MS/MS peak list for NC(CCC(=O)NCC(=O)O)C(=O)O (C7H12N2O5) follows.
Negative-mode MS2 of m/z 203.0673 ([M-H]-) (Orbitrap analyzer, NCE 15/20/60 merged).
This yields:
203.0664  12 (C7H11N2O5-)
185.0559  100 (C7H9N2O4-)
167.0454  8 (C7H7N2O3-)
141.0662  49 (C6H9N2O2-)
128.0346  70 (C5H6NO3-)
85.0401  4
82.0292  6 (C4H4NO-)
74.0241  28 (C2H4NO2-)
